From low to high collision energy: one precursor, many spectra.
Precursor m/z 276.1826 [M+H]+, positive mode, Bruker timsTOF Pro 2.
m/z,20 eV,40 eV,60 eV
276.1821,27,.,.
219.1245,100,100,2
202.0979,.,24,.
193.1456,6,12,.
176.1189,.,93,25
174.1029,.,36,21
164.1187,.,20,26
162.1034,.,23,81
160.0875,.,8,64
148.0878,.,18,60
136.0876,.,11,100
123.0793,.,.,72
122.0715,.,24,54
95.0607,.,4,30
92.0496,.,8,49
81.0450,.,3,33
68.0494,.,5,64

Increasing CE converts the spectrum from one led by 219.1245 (C11H15N4O+) to one led by 136.0876 (C7H10N3+).
Q: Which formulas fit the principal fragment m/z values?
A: 219.1245 C11H15N4O+, 202.0979 C11H12N3O+, 193.1456 C10H17N4+, 176.1189 C10H14N3+, 174.1029 C10H12N3+, 164.1187 C9H14N3+, 162.1034 C9H12N3+, 160.0875 C9H10N3+
Q: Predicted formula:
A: C14H21N5O
Q: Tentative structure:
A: c1(C2CCCN(C(=O)NCC=C)C2)n[nH]c(C2CC2)n1
Q: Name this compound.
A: 3-(5-cyclopropyl-1H-1,2,4-triazol-3-yl)-N-(prop-2-en-1-yl)piperidine-1-carboxamide
